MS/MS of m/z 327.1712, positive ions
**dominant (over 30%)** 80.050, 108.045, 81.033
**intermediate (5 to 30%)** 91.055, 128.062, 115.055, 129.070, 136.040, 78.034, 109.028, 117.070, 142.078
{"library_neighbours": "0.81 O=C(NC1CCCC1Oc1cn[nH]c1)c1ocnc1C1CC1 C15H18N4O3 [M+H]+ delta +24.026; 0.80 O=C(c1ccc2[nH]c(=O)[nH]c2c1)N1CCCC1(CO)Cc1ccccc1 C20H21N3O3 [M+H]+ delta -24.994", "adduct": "[M+H]+", "formula": "C19H22N2O3", "precursor_ion": "C19H23N2O3+", "diagnostic_ions": "91.055 = benzyl/tropylium", "smiles": "O=C(c1ocnc1C1CC1)N1CCC(c2ccccc2)C(CO)C1", "name": "[(3R,4R)-1-(4-cyclopropyl-1,3-oxazole-5-carbonyl)-4-phenylpiperidin-3-yl]methanol", "instrument": "Bruker timsTOF Pro 2", "collision_energy": "60 eV", "ccs": "178.8"}
